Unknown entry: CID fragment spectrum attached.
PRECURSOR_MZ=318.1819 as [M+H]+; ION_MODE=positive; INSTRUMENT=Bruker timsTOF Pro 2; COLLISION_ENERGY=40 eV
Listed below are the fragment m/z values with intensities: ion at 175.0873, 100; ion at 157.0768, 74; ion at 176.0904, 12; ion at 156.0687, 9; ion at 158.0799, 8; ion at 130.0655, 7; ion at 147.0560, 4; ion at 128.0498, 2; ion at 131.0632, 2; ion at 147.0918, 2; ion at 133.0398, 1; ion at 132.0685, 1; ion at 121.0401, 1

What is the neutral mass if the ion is [M+H]+? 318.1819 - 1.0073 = 317.1746 Da.
Candidates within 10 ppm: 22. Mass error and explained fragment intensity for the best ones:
C8H25FN7O3P +1.8 ppm, 87%
C17H23N3O3 +2.2 ppm, 90%
C13H27F3NO2P +4.6 ppm, 52%
C11H24N7O2P +5.4 ppm, 16%
C15H20FN7 -5.7 ppm, 88%
Peak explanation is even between C17H23N3O3 and C15H20FN7. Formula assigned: C17H23N3O3 (+2.2 ppm, RDBE 8).
Subformula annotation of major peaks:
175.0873 C10H11N2O+, loss of C7H13NO2
157.0768 C10H9N2+, loss of C7H15NO3
156.0687 C10H8N2+, loss of C7H16NO3
147.0560 C8H7N2O+, loss of C9H17NO2
130.0655 C9H8N+, loss of C8H16N2O3
Answer: C17H23N3O3, c1ccnc(N2CCCC2)c1C(=O)NC1CCC(C(=O)O)CC1
No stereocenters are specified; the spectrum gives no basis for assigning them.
